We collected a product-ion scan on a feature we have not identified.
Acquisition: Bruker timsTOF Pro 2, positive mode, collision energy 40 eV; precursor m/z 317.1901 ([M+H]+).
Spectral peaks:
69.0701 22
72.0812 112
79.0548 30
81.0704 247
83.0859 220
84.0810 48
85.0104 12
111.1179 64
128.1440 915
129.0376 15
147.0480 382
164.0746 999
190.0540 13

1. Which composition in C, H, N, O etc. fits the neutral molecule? C15H28N2O3S
2. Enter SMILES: CC1CCC(NC(=O)NC2CC2CC(C)(C)C)CS1(=O)=O
